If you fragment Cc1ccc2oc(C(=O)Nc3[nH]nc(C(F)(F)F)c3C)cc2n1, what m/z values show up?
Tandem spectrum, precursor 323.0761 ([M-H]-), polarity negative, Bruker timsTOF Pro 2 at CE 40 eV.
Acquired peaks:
Peak: 132.0459, Intensity: 8 C8H6NO-; Peak: 142.0117, Intensity: 3; Peak: 170.0174, Intensity: 22 C6H2F2N3O-; Peak: 190.0235, Intensity: 100 C6H3F3N3O-
CCS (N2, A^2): 171.3
